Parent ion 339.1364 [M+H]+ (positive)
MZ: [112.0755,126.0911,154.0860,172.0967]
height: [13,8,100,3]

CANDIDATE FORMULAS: C14H24FO6P (-1.0 ppm), C22H17F3 (+2.6 ppm), C16H22N2O4S (-2.7 ppm), C9H22N8O2S2 (-4.7 ppm); 36 CHNOPSFCl formulas within 5 ppm
FORMULA: C16H22N2O4S
SMILES: CC(=O)N1CCCC(C(=O)NS(=O)(=O)c2ccc(C)c(C)c2)C1
INSTRUMENT: Orbitrap ID-X
COLLISION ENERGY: NCE 15%
